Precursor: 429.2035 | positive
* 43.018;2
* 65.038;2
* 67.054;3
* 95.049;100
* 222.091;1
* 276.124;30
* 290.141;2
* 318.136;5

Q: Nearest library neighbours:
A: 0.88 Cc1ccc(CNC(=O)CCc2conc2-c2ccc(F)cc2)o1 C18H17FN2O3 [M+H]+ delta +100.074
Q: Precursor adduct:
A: [M+H]+
Q: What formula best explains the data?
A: C24H24N6O2
Q: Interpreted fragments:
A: 318.136 C18H16N5O+, 276.124 C16H14N5+, 95.049 C6H7O+
Q: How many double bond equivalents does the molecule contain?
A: 16
Q: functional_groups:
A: amide, benzene ring, furan, pyrazole
Q: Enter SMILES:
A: Cc1ccc(CNC(=O)CCc2nnc3c4cc(-c5ccc(C)c(C)c5)nn4ccn23)o1
Q: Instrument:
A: Orbitrap ID-X
Q: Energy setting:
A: NCE 60%
